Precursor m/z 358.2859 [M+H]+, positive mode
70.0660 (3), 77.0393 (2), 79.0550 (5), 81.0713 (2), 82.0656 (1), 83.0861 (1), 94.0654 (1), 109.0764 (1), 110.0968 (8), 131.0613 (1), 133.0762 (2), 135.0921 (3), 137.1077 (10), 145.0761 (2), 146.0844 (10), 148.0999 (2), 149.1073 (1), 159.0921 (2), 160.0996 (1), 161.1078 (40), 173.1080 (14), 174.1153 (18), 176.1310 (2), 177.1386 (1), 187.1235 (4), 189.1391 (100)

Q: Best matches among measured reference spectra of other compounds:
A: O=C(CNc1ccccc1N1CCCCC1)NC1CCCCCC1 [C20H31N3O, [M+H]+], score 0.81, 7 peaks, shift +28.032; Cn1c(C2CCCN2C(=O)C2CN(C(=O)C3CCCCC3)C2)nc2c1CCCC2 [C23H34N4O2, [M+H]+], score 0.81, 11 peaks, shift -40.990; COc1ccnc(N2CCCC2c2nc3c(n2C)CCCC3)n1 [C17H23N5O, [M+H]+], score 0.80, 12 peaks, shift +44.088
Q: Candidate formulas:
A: C19H36FN3O2 (-1.5 ppm), C22H35N3O (+1.7 ppm), C12H33F2N9O (+2.8 ppm), C17H35F4N3 (+5.4 ppm), C15H32FN9 (+6.0 ppm); 8 CHNOPSFCl formulas within 10 ppm
Q: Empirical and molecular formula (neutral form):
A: C22H35N3O
Q: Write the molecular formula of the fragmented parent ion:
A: C22H36N3O+
Q: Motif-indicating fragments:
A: 70.0660 = pyrrolinium (proline/pyrrolidine immonium)
Q: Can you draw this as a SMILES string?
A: CC(C)C1CCC(C(=O)N2CCCC2c2nc3c(n2C)CCCC3)CC1
Q: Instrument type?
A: Bruker timsTOF Pro 2
Q: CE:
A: 60 eV
Q: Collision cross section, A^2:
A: 199.3
